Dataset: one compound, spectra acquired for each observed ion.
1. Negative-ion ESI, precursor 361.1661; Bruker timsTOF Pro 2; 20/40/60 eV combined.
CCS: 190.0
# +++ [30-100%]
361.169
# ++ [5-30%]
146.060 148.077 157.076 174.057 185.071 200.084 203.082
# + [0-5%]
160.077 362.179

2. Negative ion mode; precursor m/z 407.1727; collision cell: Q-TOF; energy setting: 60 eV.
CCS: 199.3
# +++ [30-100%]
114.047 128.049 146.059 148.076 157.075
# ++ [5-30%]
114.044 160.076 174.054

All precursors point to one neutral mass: 362.1734 from 361.1661 as [M-H]-; 362.1745 from 407.1727 as [M+HCOO]-.
Q: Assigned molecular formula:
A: C21H22N4O2
Q: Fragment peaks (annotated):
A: from the [M-H]- precursor, 203.082 C11H11N2O2-, 185.071 C11H9N2O-, 174.057 C10H8NO2-, 157.076 C10H9N2-, 148.077 C9H10NO-
Q: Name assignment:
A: 1-methyl-N-{2-[3-(methylcarbamoyl)phenyl]ethyl}-3-phenyl-1H-pyrazole-4-carboxamide
Q: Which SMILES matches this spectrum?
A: c1cccc(-c2nn(C)cc2C(=O)NCCc2cccc(C(=O)NC)c2)c1
